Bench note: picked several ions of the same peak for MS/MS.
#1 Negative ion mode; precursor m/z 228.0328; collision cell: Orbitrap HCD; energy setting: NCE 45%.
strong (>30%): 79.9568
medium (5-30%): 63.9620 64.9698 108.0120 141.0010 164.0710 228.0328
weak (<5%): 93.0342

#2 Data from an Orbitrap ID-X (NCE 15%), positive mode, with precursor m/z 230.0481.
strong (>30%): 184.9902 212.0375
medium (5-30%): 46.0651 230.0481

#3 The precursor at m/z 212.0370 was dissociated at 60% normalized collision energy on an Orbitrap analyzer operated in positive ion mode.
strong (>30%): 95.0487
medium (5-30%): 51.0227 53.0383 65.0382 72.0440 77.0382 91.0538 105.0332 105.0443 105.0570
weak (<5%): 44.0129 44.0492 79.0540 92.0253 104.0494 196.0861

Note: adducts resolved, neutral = 229.0401 from 228.0328 as [M-H]-; 229.0408 from 230.0481 as [M+H]+; 229.0403 from 212.0370 as [M+H-H2O]+.
Elemental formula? C9H11NO4S. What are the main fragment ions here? from the [M+H]+ precursor, 212.0375 C9H10NO3S+, 184.9902 C7H5O4S+, 46.0651 C2H8N+. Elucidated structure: CN(C)S(=O)(=O)c1ccccc1C(=O)O.
